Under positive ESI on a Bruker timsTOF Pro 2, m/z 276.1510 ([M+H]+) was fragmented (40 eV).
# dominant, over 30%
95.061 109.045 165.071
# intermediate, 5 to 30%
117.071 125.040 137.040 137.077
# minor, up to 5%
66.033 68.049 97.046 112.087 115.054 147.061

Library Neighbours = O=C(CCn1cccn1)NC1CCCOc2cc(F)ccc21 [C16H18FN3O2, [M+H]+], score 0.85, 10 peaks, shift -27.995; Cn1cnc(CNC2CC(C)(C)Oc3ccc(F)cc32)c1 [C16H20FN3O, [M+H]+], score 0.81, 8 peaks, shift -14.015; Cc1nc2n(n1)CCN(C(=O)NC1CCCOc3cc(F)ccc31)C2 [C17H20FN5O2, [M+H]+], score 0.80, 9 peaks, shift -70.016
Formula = C15H18FN3O
Diagnostic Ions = 109.045 = fluorobenzyl
Smiles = Cc1n[nH]cc1CNC1CCCOc2ccc(F)cc21
